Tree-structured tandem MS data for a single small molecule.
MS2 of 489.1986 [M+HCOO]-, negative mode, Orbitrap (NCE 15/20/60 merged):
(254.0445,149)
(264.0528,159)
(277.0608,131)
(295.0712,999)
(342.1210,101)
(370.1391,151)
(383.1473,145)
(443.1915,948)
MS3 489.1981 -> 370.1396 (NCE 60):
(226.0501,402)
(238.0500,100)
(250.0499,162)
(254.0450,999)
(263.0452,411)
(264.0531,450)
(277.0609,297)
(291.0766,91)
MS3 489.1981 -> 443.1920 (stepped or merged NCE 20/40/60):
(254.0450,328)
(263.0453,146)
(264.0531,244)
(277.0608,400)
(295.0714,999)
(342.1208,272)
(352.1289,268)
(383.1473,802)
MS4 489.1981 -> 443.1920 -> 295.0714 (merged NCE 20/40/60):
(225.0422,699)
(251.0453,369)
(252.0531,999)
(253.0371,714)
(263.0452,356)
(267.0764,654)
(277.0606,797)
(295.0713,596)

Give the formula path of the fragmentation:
C23H29N4O8- -(C4H9NO3)-> C19H20N3O5-
C23H29N4O8- -(CH2O2)-> C22H27N4O6- -(C6H16N2O2)-> C16H11N2O4-
{"formula": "C22H28N4O6", "class": "Anthracenes / Anthraquinones", "name": "mitoxantrone", "smiles": "C(O)CNCCNc1ccc(NCCNCCO)c2c1C(=O)c1c(O)ccc(O)c1C2=O"}
